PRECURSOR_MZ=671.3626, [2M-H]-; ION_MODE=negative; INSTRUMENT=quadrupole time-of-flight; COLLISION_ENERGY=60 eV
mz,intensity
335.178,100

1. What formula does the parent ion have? C36H49F2N4O6-
2. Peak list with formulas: 335.178 C18H24FN2O3-
3. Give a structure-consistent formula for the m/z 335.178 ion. C18H24FN2O3-
4. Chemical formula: C18H25FN2O3
5. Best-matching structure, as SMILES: c1(F)ccc(O)c(C(=O)N2CCC(CCN3CCOCC3)CC2)c1
